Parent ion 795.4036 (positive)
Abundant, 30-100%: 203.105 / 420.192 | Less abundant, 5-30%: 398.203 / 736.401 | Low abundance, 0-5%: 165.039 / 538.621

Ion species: [2M+H]+
Molecular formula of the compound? C20H26F3N3O2
Which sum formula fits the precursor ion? C40H53F6N6O4+
Molecular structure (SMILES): Cc1noc(C2CCCCN2C(=O)C23CC4CC(C2)CC(C(F)(F)F)(C4)C3)n1
Instrument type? Bruker timsTOF Pro 2
Collision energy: 40 eV
Collision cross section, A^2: 252.1
